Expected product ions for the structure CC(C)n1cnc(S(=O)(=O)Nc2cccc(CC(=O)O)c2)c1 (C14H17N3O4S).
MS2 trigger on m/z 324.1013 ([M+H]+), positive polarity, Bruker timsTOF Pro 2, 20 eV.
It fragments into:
[(111.093, 9) <C6H11N2+>;(151.063, 25) <C8H9NO2+>;(173.038, 13);(191.049, 26);(214.135, 5);(236.049, 5) <C10H10N3O2S+>;(264.042, 3) <C11H10N3O3S+>;(278.096, 43) <C13H16N3O2S+>;(282.054, 3) <C11H12N3O4S+>;(306.091, 24) <C14H16N3O3S+>;(324.102, 100) <C14H18N3O4S+>]
